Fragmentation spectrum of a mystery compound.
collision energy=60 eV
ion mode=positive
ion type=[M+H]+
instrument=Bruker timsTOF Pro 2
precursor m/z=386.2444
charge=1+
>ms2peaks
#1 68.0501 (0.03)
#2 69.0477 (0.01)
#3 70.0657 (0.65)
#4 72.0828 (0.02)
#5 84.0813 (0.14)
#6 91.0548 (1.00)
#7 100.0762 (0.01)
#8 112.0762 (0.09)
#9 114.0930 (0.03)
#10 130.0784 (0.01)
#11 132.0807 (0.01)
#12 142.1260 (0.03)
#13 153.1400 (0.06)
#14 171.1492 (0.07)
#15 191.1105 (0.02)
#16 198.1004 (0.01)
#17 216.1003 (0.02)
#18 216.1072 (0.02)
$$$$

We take [M+H]+, so the intact neutral weighs 386.2444 - 1.0073 = 385.2371 Da.
10 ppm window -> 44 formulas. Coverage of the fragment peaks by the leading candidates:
C15H31N9OS -0.3 ppm, 97%
C19H32FN3O4 -1.5 ppm, 97%
C22H31N3O3 +1.5 ppm, 96%
C16H32N7O2P +4.2 ppm, 97%
C19H35N3O3S -7.2 ppm, 97%
The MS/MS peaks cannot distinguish C22H31N3O3 from C15H31N9OS. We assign C22H31N3O3 (+1.5 ppm error, RDBE 9).
Reading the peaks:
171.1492 C9H19N2O+, loss of C13H13NO2
112.0762 C6H10NO+, loss of C16H22N2O2
91.0548 C7H7+, loss of C15H25N3O3; benzyl/tropylium
84.0813 C5H10N+, loss of C17H22N2O3; tetrahydropyridinium (piperidine type)
70.0657 C4H8N+, loss of C18H24N2O3; pyrrolinium (proline/pyrrolidine immonium)
Substructures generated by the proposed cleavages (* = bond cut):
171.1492 *N1CCCC(C(=O)NCCC)C1
91.0548 *Cc1ccccc1
84.0813 *C1CCCN(*)C1
70.0657 *C1CCCN1*
The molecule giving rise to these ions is CCCNC(=O)C1CCCN(C(=O)C2CCCN2C(=O)Cc2ccccc2)C1 (C22H31N3O3).
